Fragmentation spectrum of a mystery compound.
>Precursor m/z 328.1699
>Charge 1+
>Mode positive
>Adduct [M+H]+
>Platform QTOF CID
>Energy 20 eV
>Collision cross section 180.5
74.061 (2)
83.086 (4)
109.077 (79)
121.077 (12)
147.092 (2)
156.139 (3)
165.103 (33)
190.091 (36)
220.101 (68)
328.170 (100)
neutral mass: 327.1617
precursor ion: C15H26N3O3S+
fragments: 220.101 C9H18NO3S+, 190.091 C8H16NO2S+, 109.077 C6H9N2+
formula: C15H25N3O3S
rdbe: 5
groups: sulfonamide, pyrazole
smiles: Cn1nccc1C1CC(NS(=O)(=O)CC2CCCC2)CCO1
